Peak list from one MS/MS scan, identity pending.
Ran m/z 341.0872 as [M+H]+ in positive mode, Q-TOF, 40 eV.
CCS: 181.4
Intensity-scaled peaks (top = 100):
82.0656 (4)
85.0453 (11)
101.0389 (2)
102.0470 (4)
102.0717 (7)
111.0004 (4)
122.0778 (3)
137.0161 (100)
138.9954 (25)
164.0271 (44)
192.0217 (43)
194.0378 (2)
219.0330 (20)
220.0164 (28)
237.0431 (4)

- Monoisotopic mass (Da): 340.0790
- Write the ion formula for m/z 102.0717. C5H9FN+
- Interpret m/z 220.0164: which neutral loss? C5H9F2N
- So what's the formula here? C16H15ClF2N2O2
- Functional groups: amide; benzene ring; aryl chloride
- Top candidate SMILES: Clc1ccc(-c2nc(CC(=O)NC3CCC(F)(F)C3)co2)cc1
